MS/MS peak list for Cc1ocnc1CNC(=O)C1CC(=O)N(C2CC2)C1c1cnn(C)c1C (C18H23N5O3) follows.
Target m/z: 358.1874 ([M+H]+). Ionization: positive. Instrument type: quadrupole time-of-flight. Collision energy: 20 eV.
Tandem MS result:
- 96.0451 <8>
- 135.0926 <3>
- 150.0561 <43>
- 206.0939 <5>
- 218.1303 <7>
- 219.1294 <2>
- 220.1441 <6>
- 246.1249 <100>
- 262.1196 <21>
- 301.1304 <29>
- 340.1739 <2>
